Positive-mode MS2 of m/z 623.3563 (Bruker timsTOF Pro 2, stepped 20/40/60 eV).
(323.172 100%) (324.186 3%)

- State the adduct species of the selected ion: [2M+Na]+
- Candidate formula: C18H24N2O2
